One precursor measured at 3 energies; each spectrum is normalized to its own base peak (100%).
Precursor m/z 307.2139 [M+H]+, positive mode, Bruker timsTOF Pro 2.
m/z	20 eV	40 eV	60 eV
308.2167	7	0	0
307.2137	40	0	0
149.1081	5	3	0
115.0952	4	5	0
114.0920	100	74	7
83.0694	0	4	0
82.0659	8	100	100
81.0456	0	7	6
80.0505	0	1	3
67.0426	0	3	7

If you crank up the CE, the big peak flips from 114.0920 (C6H12NO+) to 82.0659 (C5H8N+).
Q: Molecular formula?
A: C16H26N4O2
Q: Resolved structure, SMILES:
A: N(Cc1ccn(C2CCCC2)n1)C(=O)C1CC(OC)CN1C
